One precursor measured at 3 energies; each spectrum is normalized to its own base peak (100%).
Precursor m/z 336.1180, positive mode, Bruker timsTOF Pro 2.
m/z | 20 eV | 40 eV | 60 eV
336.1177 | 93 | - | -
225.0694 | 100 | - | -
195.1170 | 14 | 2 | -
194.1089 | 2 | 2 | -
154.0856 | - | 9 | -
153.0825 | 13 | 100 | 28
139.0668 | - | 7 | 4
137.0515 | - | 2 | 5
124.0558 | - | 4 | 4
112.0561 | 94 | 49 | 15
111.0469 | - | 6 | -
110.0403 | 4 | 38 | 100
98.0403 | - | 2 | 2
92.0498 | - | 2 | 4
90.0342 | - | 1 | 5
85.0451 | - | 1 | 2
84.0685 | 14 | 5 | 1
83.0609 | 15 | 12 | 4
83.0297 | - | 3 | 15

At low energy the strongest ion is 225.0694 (C10H13N2O2S+), but at high energy 110.0403 (C6H5FN+) outgrows it.
Which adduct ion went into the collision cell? [M+H]+
Can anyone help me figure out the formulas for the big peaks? 225.0694 C10H13N2O2S+, 153.0825 C8H10FN2+, 112.0561 C6H7FN+, 110.0403 C6H5FN+, 84.0685 C4H8N2+, 83.0609 C4H7N2+
Based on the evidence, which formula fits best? C16H18FN3O2S
Proposed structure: O=S(=O)(c1ccccc1)N1CCN(Cc2cncc(F)c2)CC1
